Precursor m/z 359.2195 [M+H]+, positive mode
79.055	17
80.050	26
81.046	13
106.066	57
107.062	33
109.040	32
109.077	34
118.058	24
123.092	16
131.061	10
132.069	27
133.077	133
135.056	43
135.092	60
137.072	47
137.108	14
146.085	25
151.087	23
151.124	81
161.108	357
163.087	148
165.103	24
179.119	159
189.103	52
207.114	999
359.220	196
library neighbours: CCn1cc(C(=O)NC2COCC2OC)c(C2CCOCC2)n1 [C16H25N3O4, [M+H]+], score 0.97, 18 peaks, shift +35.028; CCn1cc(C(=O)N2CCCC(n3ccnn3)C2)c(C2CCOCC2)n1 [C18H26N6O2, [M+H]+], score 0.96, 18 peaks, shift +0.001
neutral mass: 358.2117
formula: C18H26N6O2
fragments: 207.114 C11H15N2O2+, 179.119 C10H15N2O+, 161.108 C10H13N2+
smiles: CCn1cc(C(=O)N2CCCC(n3cncn3)C2)c(C2CCOCC2)n1
instrument: Bruker timsTOF Pro 2
collision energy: 20/40/60 eV combined
ccs: 179.7
